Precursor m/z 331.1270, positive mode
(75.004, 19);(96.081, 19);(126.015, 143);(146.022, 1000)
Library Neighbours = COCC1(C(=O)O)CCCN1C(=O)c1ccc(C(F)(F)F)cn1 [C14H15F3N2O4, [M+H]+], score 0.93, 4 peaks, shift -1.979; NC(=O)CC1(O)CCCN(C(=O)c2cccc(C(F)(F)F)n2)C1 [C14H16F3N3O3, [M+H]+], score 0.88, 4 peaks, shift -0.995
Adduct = [M+H]+
Formula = C15H17F3N2O3
Fragments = 146.022 C6H3F3N+, 126.015 C6H2F2N+
Groups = carboxylic acid, amide, pyridine, piperidine, trifluoromethyl
Smiles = O=C(O)CCC1CCCN(C(=O)c2ncccc2C(F)(F)F)C1
Instrument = Bruker timsTOF Pro 2
Collision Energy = 60 eV
Ccs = 163.9
